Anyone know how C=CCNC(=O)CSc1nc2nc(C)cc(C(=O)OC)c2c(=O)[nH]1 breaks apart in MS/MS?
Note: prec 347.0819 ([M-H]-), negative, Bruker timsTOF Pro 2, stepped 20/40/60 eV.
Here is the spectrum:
big peaks (> 30 %): 273.100
mid-size peaks (5–30 %): 81.047 186.031 [C9H4N3O2-] 241.073 262.029 [C11H8N3O3S-] 264.045 [C11H10N3O3S-] 290.024 [C12H8N3O4S-] 347.083 [C15H15N4O4S-]
small peaks (≤ 5 %): 202.027 [C9H4N3O3-] 231.066
